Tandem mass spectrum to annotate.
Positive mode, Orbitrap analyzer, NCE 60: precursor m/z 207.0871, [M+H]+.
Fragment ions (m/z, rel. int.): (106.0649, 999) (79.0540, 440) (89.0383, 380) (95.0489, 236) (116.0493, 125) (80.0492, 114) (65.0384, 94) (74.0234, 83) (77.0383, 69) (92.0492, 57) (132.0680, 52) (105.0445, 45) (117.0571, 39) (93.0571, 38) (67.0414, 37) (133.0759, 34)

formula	C9H10N4O2
smiles	[N-]=[N+]=Nc1ccc(CC(N)C(=O)O)cc1
name	4-Azido-L-phenylalanine
